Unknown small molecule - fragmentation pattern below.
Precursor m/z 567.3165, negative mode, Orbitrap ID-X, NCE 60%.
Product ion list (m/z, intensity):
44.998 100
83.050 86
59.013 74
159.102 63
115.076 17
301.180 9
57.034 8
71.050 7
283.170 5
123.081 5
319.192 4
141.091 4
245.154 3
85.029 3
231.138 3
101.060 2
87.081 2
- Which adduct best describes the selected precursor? [M+HCOO]-
- Best-fit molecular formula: C29H46O8
- Structure, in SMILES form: CC(=O)OC1CC2(C)C(CC1O)C(=O)C=C1C2CCC2(C)C(C(C)(O)C(O)CCC(C)(C)O)CCC12O
- Best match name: 2-O-Acetyl-20-hydroxyecdysone
- Natural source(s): Rhaponticum carthamoides
